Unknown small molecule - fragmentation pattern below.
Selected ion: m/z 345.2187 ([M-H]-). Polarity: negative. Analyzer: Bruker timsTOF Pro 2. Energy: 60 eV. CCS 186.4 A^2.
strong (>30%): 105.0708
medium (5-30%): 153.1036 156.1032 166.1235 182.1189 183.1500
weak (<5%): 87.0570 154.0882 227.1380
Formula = C20H30N2O3
Smiles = Cc1ccccc1CCNC(=O)C(C)N1CCCC(CCC(=O)O)C1
